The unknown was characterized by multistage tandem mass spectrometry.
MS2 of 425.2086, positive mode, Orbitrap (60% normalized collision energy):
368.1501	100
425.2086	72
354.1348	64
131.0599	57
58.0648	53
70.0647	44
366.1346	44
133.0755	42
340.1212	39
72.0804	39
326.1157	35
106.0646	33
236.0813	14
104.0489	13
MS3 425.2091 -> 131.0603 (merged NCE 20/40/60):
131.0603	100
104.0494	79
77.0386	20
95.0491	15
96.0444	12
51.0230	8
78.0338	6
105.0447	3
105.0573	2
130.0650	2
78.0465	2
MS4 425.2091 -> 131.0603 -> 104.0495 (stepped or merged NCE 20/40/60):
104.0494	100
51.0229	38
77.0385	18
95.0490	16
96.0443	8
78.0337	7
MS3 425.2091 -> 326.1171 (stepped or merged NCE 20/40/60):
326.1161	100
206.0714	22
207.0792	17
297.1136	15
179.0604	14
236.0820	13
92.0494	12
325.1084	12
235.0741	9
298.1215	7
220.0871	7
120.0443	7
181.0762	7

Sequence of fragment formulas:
C25H25N6O+ -(C5H11N2)-> C20H14N4O+
Precursor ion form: [M+H]+
What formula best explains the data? C25H24N6O
Name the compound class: Benzimidazoles / Phenylbenzimidazoles
Please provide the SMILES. CN1CCN(c2ccc3nc(-c4ccc5nc(-c6ccc(O)cc6)[nH]c5c4)[nH]c3c2)CC1
Identify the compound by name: Pibenzimol
